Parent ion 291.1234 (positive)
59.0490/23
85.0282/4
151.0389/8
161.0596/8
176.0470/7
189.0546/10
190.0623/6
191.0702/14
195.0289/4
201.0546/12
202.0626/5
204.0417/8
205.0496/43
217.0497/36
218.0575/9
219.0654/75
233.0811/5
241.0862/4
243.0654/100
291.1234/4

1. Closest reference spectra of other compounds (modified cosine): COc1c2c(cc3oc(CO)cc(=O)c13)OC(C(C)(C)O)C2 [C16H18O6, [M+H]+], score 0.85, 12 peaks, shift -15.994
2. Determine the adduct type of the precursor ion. [M+H]+
3. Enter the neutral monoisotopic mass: 290.1154
4. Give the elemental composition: C16H18O5
5. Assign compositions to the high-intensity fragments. 243.0654 C14H11O4+, 219.0654 C12H11O4+, 217.0497 C12H9O4+, 205.0496 C11H9O4+, 201.0546 C12H9O3+, 191.0702 C11H11O3+, 189.0546 C11H9O3+, 59.0490 C3H7O+
6. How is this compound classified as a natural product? Polyketides > Chromanes
7. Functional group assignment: alcohol; methoxy; benzene ring
8. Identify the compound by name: 5-O-Methylvisamminol
9. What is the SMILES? COc1c2c(cc3oc(C)cc(=O)c13)OC(C(C)(C)O)C2
10. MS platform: Orbitrap ID-X
11. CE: NCE 60
